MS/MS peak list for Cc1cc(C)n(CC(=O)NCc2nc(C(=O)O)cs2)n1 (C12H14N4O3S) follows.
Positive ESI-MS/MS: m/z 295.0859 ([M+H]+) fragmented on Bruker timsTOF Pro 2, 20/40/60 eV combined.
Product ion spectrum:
68.050	5
79.054	4
80.050	2	C5H6N+
82.065	5
97.076	13	C5H9N2+
98.006	6	C4H4NS+
109.076	100	C6H9N2+
111.985	4	C4H2NOS+
137.071	41	C7H9N2O+
138.997	18	C5H3N2OS+
141.997	5	C5H4NO2S+
153.012	3	C6H5N2OS+
157.007	4	C5H5N2O2S+
199.018	8	C7H7N2O3S+
277.076	11	C12H13N4O2S+
295.087	64	C12H15N4O3S+
